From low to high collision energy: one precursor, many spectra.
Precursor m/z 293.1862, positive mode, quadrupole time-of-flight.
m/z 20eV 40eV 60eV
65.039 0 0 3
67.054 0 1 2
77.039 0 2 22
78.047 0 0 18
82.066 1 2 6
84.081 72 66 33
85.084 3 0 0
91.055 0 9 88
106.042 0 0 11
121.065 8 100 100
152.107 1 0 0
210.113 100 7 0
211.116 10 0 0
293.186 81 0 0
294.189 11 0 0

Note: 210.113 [C11H16NO3+] is the top peak at low CE, replaced by 121.065 [C8H9O+] once the energy is high.
Q: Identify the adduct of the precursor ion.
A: [M+H]+
Q: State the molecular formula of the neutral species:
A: C16H24N2O3
Q: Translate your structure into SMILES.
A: O(C)c1cccc(CN(C)C(=O)COC2CCNCC2)c1
